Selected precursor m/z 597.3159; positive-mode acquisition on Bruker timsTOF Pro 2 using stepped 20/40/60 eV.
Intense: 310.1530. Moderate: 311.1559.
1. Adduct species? [2M+Na]+
2. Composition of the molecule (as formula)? C16H21N3O2
3. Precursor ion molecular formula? C32H42N6NaO4+
4. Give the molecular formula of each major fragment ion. 310.1530 C16H21N3NaO2+
